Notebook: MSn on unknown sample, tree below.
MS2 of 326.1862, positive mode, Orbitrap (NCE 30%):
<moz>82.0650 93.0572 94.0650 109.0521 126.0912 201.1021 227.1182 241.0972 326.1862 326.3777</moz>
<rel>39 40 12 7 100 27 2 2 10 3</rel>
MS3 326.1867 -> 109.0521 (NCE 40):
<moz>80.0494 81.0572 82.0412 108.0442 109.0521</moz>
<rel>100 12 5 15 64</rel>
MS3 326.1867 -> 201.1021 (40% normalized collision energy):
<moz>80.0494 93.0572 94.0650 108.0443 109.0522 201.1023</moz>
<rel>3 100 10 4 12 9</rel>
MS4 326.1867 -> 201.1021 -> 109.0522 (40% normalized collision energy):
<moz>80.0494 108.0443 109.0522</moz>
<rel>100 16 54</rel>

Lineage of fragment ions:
C19H24N3O2+ -(C13H17N2O)-> C6H7NO+
C19H24N3O2+ -(C7H11NO)-> C12H13N2O+ -(C6H6N)-> C6H7NO+
adduct: [M+H]+
formula: C19H23N3O2
smiles: O=C(CCC1CCNC1)Nc1ccc(OCc2ccncc2)cc1
